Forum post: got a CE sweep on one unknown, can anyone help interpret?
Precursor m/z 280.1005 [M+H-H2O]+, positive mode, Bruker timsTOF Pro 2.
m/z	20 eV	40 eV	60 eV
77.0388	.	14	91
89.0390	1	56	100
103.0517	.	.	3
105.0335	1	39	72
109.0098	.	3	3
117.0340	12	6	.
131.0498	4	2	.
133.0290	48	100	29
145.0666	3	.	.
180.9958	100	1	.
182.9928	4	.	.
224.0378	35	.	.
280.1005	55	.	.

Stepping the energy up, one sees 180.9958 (C8H5O3S+) lose its lead to 89.0390 (C7H5+).
formula	C14H19NO4S
smiles	CCCCN(CCO)S(=O)(=O)c1cc2ccccc2o1
name	N-butyl-N-(2-hydroxyethyl)-1-benzofuran-2-sulfonamide
